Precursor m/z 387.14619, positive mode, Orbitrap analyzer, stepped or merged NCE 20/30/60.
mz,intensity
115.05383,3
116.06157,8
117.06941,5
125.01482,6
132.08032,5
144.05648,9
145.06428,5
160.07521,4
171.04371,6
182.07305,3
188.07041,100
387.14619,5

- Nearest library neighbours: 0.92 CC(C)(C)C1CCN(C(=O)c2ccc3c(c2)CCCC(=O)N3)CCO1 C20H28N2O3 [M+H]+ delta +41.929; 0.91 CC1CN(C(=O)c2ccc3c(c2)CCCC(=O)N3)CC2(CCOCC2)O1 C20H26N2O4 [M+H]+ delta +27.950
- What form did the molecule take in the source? [M+H]+
- Which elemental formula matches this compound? C21H23ClN2O3
- Diagnostic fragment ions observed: 125.01482 = chlorobenzyl
- functional_groups: amide, lactam, alcohol, benzene ring, aryl chloride
- Annotation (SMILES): O=C1CCCc2cc(C(=O)N(CCCO)Cc3cccc(Cl)c3)ccc2N1
- Which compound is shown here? N-[(3-chlorophenyl)methyl]-N-(3-hydroxypropyl)-2-oxo-2,3,4,5-tetrahydro-1H-1-benzazepine-7-carboxamide
